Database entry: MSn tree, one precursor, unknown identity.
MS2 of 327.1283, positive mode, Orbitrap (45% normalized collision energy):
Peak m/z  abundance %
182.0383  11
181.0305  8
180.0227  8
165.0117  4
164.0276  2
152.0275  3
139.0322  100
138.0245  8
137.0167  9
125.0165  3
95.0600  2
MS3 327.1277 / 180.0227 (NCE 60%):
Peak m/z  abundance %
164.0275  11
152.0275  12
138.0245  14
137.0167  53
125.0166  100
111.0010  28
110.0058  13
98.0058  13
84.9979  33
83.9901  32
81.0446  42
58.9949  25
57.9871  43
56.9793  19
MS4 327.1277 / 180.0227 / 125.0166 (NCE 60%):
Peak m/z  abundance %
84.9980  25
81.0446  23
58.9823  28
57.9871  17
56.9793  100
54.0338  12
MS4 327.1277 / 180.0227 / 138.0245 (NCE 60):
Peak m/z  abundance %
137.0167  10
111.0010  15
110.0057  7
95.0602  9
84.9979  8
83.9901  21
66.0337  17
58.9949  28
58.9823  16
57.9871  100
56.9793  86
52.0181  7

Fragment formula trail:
C17H19N4OS+, minus C10H13N gives C7H6N3OS+, minus C2HNO gives C5H5N2S+
C17H19N4OS+, minus C10H13N gives C7H6N3OS+, minus CNO gives C6H6N2S+
1. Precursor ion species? [M+H]+
2. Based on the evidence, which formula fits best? C17H18N4OS
3. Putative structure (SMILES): Cc1nc2sccn2c1C(=O)NN=Cc1ccc(C(C)C)cc1
